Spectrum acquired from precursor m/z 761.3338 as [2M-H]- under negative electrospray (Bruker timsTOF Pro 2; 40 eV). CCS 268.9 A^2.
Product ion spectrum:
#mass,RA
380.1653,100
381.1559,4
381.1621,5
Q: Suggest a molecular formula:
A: C18H27N3O4S
